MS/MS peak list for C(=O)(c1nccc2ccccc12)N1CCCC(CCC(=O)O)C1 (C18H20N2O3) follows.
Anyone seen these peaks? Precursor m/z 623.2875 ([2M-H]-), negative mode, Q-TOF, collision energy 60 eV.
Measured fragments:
128.051 11
142.068 7
237.141 3
239.156 61
267.150 6
311.140 100
Collision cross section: 239.7
